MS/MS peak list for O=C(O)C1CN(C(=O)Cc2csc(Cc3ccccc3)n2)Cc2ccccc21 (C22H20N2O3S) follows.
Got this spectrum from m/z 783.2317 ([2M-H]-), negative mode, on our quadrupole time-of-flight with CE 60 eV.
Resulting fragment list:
70.996:32 71.001:14 130.065:9[C9H8N-] 188.054:100[C11H10NS-] 230.062:4 230.065:17[C13H12NOS-]
